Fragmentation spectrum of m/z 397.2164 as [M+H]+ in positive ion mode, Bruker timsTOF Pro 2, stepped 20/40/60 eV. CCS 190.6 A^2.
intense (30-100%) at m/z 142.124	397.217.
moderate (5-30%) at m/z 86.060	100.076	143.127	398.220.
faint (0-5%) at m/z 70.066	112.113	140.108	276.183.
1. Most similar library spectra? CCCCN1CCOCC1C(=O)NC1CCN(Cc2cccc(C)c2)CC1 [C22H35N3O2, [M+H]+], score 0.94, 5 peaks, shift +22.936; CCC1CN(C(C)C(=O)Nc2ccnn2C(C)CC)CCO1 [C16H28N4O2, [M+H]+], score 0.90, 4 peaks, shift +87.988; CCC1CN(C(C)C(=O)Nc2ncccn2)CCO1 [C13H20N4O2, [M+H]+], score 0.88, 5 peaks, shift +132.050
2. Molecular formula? C20H32N2O4S
3. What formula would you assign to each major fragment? 276.183 C16H24N2O2+, 142.124 C8H16NO+, 100.076 C5H10NO+, 86.060 C4H8NO+
4. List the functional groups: amide; sulfone; tertiary amine; benzene ring; morpholine
5. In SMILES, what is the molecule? CCCCN1CCOCC1C(=O)Nc1cccc(CS(=O)(=O)C(C)(C)C)c1
